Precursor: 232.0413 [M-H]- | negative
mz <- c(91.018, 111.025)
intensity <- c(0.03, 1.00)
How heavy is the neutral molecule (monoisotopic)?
233.0488
Formulas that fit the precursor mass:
C9H13Cl2N3 (-0.3 ppm), C12H8FNO3 (-1.1 ppm), C6H9FN5O2P (+3.4 ppm), C15H7NO2 (+3.9 ppm), C7H8F5NO2 (+4.5 ppm); 9 CHNOPSFCl formulas within 5 ppm
Best-fit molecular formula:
C12H8FNO3
Number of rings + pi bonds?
9
Assigned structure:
O=C(O)c1ccnc(Oc2ccccc2F)c1
Which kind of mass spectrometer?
Orbitrap ID-X
CE:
60% (normalized)
